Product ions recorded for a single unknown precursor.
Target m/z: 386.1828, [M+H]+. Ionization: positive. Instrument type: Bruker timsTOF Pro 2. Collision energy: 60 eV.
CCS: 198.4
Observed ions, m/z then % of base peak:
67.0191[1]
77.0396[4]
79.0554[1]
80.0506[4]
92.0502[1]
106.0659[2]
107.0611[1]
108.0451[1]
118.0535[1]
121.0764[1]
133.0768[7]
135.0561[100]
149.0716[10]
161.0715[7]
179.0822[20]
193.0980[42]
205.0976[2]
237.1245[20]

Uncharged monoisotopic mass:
385.1750
Looking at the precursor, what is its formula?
C19H24N5O4+
Dominant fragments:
237.1245 C12H17N2O3+, 193.0980 C10H13N2O2+, 179.0822 C9H11N2O2+, 149.0716 C8H9N2O+, 135.0561 C7H7N2O+
Annotation, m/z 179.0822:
C9H11N2O2+
Product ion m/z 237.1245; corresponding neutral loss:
C7H7N3O
Formula:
C19H23N5O4
Unsaturation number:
11
Which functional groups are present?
amide, lactam, methoxy, pyridine, pyrazole
What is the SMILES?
COCCn1nc(C(=O)N2CC(=O)Nc3cnccc32)c2c1C(C)OC(C)C2
